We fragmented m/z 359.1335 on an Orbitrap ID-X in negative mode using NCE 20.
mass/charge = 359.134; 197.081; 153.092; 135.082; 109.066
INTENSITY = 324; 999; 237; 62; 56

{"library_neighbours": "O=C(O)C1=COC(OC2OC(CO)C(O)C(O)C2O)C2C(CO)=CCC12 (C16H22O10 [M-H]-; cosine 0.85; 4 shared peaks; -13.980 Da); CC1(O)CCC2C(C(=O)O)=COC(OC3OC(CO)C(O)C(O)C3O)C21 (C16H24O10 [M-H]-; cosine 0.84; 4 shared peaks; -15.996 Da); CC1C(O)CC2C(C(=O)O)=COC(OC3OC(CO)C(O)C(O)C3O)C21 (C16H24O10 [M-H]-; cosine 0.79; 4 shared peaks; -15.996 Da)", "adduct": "[M-H]-", "formula": "C16H24O9", "np_class": "Terpenoids > Monoterpenoids > Iridoids monoterpenoids", "smiles": "CC1CCC2C(C(=O)O)=COC(OC3OC(CO)C(O)C(O)C3O)C12", "reported_from": "Argylia radiata, Nepeta cataria, Pedicularis verticillata, among others"}
